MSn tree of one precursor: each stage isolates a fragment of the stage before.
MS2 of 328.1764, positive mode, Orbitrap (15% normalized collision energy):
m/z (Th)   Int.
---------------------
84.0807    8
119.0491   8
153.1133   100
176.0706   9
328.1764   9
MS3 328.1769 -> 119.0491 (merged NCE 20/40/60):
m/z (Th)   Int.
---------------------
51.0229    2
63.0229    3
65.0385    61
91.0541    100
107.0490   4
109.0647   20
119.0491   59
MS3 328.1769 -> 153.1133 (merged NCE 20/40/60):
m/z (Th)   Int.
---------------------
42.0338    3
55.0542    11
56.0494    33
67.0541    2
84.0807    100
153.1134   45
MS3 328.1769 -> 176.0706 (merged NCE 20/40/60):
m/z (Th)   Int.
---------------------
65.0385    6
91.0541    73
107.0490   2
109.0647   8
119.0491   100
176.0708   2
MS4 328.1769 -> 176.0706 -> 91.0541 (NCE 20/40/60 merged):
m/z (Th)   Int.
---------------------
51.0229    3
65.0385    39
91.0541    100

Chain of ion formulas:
C17H22N5O2+ -(C9H15N5O)-> C8H7O+
C17H22N5O2+ -(C10H9NO2)-> C7H13N4+
C17H22N5O2+ -(C7H12N4)-> C10H10NO2+ -(C3H3NO2)-> C7H7+
1. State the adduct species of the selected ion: [M+H]+
2. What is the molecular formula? C17H21N5O2
3. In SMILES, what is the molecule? Cc1ccccc1C(=O)NCC(=O)N1CCCC(n2cncn2)C1
